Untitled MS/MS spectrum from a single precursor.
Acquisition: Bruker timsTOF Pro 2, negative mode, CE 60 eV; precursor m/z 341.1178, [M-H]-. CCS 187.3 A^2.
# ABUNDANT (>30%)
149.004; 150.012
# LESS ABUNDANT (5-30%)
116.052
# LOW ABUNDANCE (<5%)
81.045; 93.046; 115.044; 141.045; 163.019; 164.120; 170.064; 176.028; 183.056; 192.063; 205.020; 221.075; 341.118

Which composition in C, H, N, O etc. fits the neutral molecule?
C18H19ClN4O
Report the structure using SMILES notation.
Cn1cc(C2CCN(C(=O)c3[nH]c4ccccc4c3Cl)CC2)cn1
